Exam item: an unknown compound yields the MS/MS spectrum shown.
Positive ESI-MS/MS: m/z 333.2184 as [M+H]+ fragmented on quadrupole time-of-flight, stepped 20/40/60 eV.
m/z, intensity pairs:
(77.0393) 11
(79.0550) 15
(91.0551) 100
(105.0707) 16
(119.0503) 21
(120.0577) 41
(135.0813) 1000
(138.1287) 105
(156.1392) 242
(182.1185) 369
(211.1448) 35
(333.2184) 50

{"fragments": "182.1185 C10H16NO2+, 156.1392 C9H18NO+, 135.0813 C9H11O+", "formula": "C19H28N2O3", "smiles": "COc1ccc(CNC(=O)N2CCC(C3CCCO3)CC2)cc1C"}
